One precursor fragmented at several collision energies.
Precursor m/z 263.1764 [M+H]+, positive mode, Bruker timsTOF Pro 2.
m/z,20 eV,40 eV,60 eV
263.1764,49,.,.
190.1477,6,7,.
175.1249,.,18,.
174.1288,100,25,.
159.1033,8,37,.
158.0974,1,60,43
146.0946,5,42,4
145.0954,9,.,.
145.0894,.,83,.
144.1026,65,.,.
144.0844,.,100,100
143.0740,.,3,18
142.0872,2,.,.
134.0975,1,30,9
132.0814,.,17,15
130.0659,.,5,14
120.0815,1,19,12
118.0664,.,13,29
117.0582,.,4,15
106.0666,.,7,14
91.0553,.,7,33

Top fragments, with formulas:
175.1249 C11H15N2+, 174.1288 C12H16N+, 159.1033 C11H13N+, 158.0974 C11H12N+, 145.0894 C10H11N+, 144.1026 C7H14NO2+, 143.0740 C10H9N+, 134.0975 C9H12N+
What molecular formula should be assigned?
C15H22N2O2
Give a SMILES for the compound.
CCC1CN(C)c2ccccc2CN1C(=O)COC
